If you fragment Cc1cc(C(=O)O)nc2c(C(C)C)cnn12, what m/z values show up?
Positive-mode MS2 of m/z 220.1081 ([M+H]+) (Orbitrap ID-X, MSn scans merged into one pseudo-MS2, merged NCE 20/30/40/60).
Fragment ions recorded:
STRONG: m/z 192.1131 [C10H14N3O+] 220.1081 [C11H14N3O2+]
MEDIUM: m/z 174.1025 [C10H12N3+] 147.0916 132.0681 159.0790 [C9H9N3+] 84.0556 150.0662 [C7H8N3O+] 84.0444 146.0712 [C8H8N3+] 190.0975 [C10H12N3O+] 67.0178
WEAK: m/z 176.0819 [C9H10N3O+] 158.0712 [C9H8N3+] 131.0603 93.0446 66.0337 135.0553 119.0603 82.0651
